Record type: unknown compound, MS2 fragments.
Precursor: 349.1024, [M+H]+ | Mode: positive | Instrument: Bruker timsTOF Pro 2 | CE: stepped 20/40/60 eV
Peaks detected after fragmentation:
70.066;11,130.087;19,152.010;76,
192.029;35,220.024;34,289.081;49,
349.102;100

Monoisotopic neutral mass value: 348.0944
Elemental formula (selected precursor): C17H18FN2O3S+
Major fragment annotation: 289.081 C15H14FN2OS+; 220.024 C11H7FNOS+; 192.029 C10H7FNS+; 130.087 C6H12NO2+; 70.066 C4H8N+
State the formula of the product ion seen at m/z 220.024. C11H7FNOS+
Precursor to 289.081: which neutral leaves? C2H4O2
Informative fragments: 70.066 = pyrrolinium (proline/pyrrolidine immonium)
Anyone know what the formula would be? C17H17FN2O3S
How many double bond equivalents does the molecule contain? 10
Please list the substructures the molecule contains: ester, amide, methoxy, benzene ring, pyrrolidine, thiazole, aryl fluoride
Structural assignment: COC(=O)C1CCCN1C(=O)Cc1nc(-c2ccc(F)cc2)cs1
